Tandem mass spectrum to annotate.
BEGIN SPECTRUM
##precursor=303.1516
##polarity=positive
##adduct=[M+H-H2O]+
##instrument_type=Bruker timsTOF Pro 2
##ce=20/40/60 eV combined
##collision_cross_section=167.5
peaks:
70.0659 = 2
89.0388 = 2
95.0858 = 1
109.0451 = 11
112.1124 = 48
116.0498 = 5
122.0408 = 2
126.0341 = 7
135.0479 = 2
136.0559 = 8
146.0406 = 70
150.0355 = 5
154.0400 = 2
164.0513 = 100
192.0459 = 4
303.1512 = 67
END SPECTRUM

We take [M+H-H2O]+, so the intact neutral weighs 303.1516 + 17.0033 = 320.1549 Da.
Tolerance 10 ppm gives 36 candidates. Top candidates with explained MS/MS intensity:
C8H23F2N6O3P +3.6 ppm, 87%
C17H21FN2O3 +4.0 ppm, 99%
C10H18F2N8O2 +8.8 ppm, 69%
Top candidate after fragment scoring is C17H21FN2O3 at +4.0 ppm with RDBE 8.
Fragment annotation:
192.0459 C10H7FNO2+, loss of C7H13N
164.0513 C9H7FNO+, loss of C8H13NO
150.0355 C8H5FNO+, loss of C9H15NO
146.0406 C9H5FN+, loss of C8H15NO2
136.0559 C8H7FN+, loss of C9H13NO2
126.0341 C9H4N+, loss of C8H16FNO2
116.0498 C8H6N+, loss of C9H14FNO2
112.1124 C7H14N+, loss of C10H6FNO2
109.0451 C7H6F+, loss of C10H14N2O2; fluorobenzyl
Fragment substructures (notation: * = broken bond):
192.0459 *C(=O)CC1C(=O)Nc2c(F)cccc21
164.0513 *CC1C(=O)Nc2c(F)cccc21
150.0355 *C1C(=O)Nc2c(F)cccc21
112.1124 *N(CC(*)(C)C)C1CC1
Note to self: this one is CC(C)(O)CN(C(=O)CC1C(=O)Nc2c(F)cccc21)C1CC1, C17H21FN2O3.
